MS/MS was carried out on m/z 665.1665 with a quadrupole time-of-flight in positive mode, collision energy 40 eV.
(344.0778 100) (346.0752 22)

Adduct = [2M+Na]+
Formula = C15H16ClN3O3
Precursor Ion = C30H32Cl2N6NaO6+
Groups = lactam, methoxy, benzene ring, aryl chloride
Smiles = COc1c(Cl)cccc1-c1noc(CCN2CCCC2=O)n1
